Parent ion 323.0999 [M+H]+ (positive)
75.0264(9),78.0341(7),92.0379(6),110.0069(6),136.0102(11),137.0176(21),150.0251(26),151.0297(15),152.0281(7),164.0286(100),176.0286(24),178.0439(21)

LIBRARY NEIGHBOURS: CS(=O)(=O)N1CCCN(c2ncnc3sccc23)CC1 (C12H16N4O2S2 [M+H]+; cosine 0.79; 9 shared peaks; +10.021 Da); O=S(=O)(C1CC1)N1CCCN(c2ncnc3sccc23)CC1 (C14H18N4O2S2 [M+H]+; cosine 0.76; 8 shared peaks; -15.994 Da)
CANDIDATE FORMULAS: C14H18N4OS2 (+1.3 ppm), C13H14F4N2O3 (-4.4 ppm), C10H16ClFN6O3 (-9.4 ppm); 71 CHNOPSFCl formulas within 10 ppm
FORMULA: C14H18N4OS2
RDBE: 8
NAME: 2-(methylsulfanyl)-1-(4-{[1,3]thiazolo[5,4-b]pyridin-2-yl}piperazin-1-yl)propan-1-one
SMILES: s1c(N2CCN(C(=O)C(C)SC)CC2)nc2cccnc12
INSTRUMENT: Bruker timsTOF Pro 2
COLLISION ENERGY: 60 eV
CCS: 178.6
